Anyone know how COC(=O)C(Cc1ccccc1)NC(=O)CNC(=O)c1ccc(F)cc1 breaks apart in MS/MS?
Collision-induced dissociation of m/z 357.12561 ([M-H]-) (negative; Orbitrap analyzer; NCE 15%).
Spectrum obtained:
#MZ  int  ion
41.99795  0.03  CNO-
138.03494  0.77
174.05487  0.03  C10H8NO2-
186.05456  0.40  C11H8NO2-
195.05597  1.00
281.10754  0.62  C17H14FN2O-
282.09161  0.08  C17H13FNO2-
325.09714  0.53  C18H14FN2O3-
357.12332  0.48  C19H18FN2O4-
